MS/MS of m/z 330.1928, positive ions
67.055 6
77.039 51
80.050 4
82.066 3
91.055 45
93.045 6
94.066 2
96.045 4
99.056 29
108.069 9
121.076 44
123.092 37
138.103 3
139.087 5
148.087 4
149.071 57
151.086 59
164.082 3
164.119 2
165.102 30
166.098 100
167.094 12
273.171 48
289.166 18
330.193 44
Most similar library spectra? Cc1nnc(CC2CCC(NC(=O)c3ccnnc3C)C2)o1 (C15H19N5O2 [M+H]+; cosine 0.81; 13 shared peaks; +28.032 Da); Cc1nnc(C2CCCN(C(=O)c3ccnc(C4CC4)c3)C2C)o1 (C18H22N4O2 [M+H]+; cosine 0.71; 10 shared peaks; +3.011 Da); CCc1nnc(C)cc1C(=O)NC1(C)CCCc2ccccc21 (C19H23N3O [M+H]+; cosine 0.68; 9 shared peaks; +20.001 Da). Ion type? [M+H]+. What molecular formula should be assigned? C17H23N5O2. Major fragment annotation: 166.098 C8H12N3O+; 165.102 C9H13N2O+; 151.086 C8H11N2O+; 149.071 C8H9N2O+; 123.092 C7H11N2+; 121.076 C7H9N2+; 99.056 C4H7N2O+; 77.039 C6H5+. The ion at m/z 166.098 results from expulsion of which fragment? C9H12N2O. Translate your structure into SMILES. c1(C(=O)NC2CCC(Cc3nnc(C)o3)C2)cc(CC)nnc1C. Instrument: Bruker timsTOF Pro 2. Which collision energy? 40 eV. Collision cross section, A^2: 179.4.
